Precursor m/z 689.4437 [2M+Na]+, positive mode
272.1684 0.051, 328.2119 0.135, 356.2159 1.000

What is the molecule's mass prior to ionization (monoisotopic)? 333.2277. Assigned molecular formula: C16H27N7O. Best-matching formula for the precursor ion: C32H54N14NaO2+. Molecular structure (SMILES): CN1CCC(C(=O)N2CCC3(CCN(Cc4nnn(C)n4)C3)C2)C1. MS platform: Bruker timsTOF Pro 2. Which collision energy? 40 eV. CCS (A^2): 265.2.
